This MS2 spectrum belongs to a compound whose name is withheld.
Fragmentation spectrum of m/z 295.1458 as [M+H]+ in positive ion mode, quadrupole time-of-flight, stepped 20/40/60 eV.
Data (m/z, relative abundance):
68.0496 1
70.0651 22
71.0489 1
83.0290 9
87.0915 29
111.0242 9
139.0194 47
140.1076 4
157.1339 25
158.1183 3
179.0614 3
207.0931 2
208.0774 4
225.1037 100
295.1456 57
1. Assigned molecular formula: C15H19FN2O3
2. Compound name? 5-fluoro-2-hydroxy-N-[1-(2-methylpropanoyl)pyrrolidin-3-yl]benzamide
3. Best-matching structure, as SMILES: CC(C)C(=O)N1CCC(NC(=O)c2cc(F)ccc2O)C1
